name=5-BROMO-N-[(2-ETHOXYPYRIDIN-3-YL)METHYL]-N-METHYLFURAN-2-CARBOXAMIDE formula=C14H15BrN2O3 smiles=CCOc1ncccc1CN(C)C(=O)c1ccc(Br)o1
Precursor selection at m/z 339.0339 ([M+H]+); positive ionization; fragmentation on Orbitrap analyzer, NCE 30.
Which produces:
intense [30-100%]	108.0440 [C6H6NO+]
moderate [5-30%]	136.0754 [C8H10NO+], 203.9655 [C6H7BrNO2+]
faint [0-5%]	80.0491 [C5H6N+], 231.9972
